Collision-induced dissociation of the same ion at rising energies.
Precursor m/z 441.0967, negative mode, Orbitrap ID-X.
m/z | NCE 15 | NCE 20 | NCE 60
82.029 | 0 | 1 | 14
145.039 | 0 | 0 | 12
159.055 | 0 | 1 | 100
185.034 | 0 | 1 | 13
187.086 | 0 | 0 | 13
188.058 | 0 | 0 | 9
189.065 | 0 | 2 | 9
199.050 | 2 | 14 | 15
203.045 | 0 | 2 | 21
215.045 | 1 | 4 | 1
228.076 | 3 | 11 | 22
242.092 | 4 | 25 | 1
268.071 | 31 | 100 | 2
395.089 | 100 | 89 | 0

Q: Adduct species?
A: [M+HCOO]-
Q: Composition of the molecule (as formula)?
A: C20H17ClN4O3
Q: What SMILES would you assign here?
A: O=C(Cn1c(=O)cnc2cc(C(=O)NC3CC3)ccc21)Nc1ccc(Cl)cc1
